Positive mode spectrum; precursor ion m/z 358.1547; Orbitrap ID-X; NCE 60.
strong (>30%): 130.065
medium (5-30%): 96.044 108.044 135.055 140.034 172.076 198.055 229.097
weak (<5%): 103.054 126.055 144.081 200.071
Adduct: [M+H]+
Candidate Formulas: C22H19N3O2 (-0.8 ppm), C14H23N5O4S (+1.0 ppm), C13H27NO8S (+4.7 ppm); 36 CHNOPSFCl formulas within 5 ppm
Formula: C22H19N3O2
Fragments: 198.055 C12H8NO2+, 172.076 C11H10NO+, 135.055 C7H7N2O+, 130.065 C9H8N+, 108.044 C6H6NO+
Smiles: CN(Cc1cc2ccccc2[nH]1)C(=O)c1cnccc1Oc1ccccc1
